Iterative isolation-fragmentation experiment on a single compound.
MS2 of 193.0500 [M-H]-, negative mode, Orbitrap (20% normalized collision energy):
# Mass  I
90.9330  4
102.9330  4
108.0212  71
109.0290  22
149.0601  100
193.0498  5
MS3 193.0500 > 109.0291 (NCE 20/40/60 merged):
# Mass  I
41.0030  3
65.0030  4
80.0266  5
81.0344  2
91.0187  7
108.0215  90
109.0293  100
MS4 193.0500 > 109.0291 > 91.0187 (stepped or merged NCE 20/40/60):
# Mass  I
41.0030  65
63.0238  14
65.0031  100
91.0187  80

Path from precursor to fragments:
C10H9O4- -(C4H4O2)-> C6H5O2- -(H2O)-> C6H3O-
- So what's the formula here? C10H10O4
- Structural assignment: CC1Oc2ccccc2OC1C(=O)O
